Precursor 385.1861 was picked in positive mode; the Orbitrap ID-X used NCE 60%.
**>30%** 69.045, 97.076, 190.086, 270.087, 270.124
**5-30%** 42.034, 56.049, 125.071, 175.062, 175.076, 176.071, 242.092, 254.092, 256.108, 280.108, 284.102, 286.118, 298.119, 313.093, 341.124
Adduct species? [M+H]+
Formula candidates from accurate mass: C10H22F2N10O4 (-1.4 ppm), C20H24N4O4 (-2.4 ppm), C16H20N10O2 (+4.6 ppm); 41 CHNOPSFCl formulas within 5 ppm
Identify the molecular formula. C20H24N4O4
Key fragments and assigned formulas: 341.124 C17H17N4O4+
To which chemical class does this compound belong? Purines and purine derivatives
Resolved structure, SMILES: CCn1c(=O)c2c(nc(C=Cc3ccc(OC)c(OC)c3)n2C)n(CC)c1=O
Record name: Istradefylline
